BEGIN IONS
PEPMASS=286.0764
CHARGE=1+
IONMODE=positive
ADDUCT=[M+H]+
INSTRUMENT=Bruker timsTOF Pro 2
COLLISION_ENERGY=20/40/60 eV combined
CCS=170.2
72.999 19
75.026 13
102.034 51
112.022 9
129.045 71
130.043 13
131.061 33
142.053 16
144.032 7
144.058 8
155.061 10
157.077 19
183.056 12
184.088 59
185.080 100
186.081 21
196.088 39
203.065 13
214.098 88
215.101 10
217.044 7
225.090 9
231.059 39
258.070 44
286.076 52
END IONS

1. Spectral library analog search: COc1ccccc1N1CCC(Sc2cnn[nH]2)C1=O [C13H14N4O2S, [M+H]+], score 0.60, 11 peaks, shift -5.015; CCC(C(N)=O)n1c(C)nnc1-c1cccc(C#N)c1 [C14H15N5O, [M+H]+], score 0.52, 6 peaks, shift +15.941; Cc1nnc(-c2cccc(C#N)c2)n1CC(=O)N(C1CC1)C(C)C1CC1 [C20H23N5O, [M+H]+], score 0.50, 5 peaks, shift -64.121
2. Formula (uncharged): C13H11N5OS
3. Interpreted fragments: 157.077 C10H9N2+; 142.053 C9H6N2+; 131.061 C8H7N2+; 129.045 C8H5N2+; 102.034 C7H4N+
4. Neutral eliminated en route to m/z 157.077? C3H3N3OS
5. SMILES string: N#Cc1ccc(N2CCC(Sc3cnn[nH]3)C2=O)cc1
